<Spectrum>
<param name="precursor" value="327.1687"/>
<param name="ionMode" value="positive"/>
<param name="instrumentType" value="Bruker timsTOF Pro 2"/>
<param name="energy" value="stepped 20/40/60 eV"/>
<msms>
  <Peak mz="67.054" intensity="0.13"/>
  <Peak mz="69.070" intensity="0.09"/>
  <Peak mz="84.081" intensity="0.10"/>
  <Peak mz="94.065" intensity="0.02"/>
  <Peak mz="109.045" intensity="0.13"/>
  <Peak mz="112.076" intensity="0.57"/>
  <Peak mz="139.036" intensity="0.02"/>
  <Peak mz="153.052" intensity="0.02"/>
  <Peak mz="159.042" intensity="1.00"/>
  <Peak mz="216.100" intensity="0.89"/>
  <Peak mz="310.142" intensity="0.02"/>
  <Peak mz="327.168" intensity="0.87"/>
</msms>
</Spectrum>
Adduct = [M+H]+
Candidate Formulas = C12H27FN4OS2 (+1.2 ppm), C14H23ClN6O (-2.3 ppm), C17H21F3N2O (+2.5 ppm), C17H27ClN2S (+9.4 ppm); 38 CHNOPSFCl formulas within 10 ppm
Formula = C17H21F3N2O
Fragments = 216.100 C11H13F3N+; 159.042 C8H6F3+; 112.076 C6H10NO+
Smiles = NC1CCC(C(=O)N(Cc2ccc(C(F)(F)F)cc2)C2CC2)C1
Name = 3-amino-N-cyclopropyl-N-{[4-(trifluoromethyl)phenyl]methyl}cyclopentane-1-carboxamide
